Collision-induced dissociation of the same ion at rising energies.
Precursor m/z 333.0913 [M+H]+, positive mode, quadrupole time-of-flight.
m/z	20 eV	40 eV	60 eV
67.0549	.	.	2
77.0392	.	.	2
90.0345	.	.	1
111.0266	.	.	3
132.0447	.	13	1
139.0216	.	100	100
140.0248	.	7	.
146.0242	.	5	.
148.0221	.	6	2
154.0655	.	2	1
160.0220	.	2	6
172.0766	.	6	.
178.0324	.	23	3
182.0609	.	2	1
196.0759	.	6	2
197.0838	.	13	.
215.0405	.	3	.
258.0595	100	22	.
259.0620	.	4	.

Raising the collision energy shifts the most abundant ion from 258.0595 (C14H12NO2S+) to 139.0216 (C7H7OS+).
Peak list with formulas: 258.0595 C14H12NO2S+; 139.0216 C7H7OS+; 132.0447 C8H6NO+. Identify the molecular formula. C16H16N2O4S. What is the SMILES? Cc1sc(C(=O)Nc2cccc(C(=O)NCC(=O)O)c2)cc1C.
